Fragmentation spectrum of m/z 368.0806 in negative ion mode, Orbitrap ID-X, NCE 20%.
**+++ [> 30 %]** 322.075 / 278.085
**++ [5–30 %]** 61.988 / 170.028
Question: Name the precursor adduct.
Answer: [M+HCOO]-
Question: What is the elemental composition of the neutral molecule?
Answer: C15H17NO5S
Question: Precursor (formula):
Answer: C16H18NO7S-
Question: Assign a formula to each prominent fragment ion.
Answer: 322.075 C15H16NO5S-; 278.085 C14H16NO3S-; 170.028 C7H8NO2S-
Question: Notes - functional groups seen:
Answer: carboxylic acid, amide, sulfone, benzene ring
Question: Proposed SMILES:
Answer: CS(=O)(=O)c1cc(NC(=O)CC2C=CCC2)cc(C(=O)O)c1
